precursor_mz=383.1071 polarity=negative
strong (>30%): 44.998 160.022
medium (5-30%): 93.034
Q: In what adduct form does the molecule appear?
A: [M+HCOO]-
Q: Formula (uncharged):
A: C19H18N2O2S
Q: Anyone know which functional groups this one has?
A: amide; benzene ring; pyridine; thiophene
Q: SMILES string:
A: CC(Oc1ccccc1)C(=O)NCc1ccnc(-c2ccsc2)c1
Q: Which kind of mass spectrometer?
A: Orbitrap ID-X
Q: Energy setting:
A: NCE 60
